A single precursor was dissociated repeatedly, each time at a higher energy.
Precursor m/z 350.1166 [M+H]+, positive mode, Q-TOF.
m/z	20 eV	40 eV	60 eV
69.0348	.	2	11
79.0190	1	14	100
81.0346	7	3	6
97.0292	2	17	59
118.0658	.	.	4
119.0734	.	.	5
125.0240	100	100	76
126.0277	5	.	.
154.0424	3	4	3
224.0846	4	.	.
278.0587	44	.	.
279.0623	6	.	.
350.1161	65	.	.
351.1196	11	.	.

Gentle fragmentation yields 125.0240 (C6H5O3+) as the main ion, while stronger fragmentation makes 79.0190 (C5H3O+) the main ion.
1. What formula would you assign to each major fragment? 278.0587 C14H13ClNO3+; 125.0240 C6H5O3+; 97.0292 C5H5O2+; 79.0190 C5H3O+; 69.0348 C4H5O+
2. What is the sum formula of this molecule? C18H20ClNO4
3. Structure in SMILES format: c1(Cl)cccc(C2CN(Cc3ccc(C(=O)O)o3)C(C)(C)CO2)c1
4. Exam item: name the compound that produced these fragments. 5-{[2-(3-chlorophenyl)-5,5-dimethylmorpholin-4-yl]methyl}furan-2-carboxylic acid
